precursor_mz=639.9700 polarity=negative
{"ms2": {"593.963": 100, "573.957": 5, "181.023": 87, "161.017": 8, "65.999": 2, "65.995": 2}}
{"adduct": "[M+HCOO]-", "neutral_mass": "594.9726", "formula": "C20H14Cl3F6N3O3S", "fragments": "593.963 C20H13Cl3F6N3O3S-; 181.023 C5H4F3N2O2-; 161.017 C5H3F2N2O2-", "smiles": "Cc1cc(C2=NOC(c3cc(Cl)c(Cl)c(Cl)c3)(C(F)(F)F)C2)sc1C(=O)NCC(=O)NCC(F)(F)F", "name": "Lotilaner", "instrument": "Orbitrap ID-X", "collision_energy": "NCE 20"}
